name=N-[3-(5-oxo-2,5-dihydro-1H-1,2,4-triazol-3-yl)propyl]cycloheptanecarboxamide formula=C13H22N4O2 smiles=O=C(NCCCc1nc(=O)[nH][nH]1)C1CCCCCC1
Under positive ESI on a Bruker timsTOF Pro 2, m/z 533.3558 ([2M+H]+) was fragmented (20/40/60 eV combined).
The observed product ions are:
strong (>30%): 143.0934 [C5H11N4O+] 267.1826 [C13H23N4O2+]
medium (5-30%): 97.1015 [C7H13+] 126.0664 [C5H8N3O+]
CCS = 240.0
